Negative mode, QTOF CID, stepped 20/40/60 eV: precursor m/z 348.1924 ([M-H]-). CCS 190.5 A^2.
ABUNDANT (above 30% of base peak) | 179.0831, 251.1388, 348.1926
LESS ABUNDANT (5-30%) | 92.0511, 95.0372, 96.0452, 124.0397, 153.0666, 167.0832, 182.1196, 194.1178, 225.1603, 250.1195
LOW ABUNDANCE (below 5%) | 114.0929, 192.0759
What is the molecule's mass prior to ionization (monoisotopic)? 349.2002. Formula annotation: C18H27N3O4. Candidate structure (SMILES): Cc1ccc(N2CCN(C(=O)C(C)NC(=O)CC(C)(C)C)CC2=O)o1.
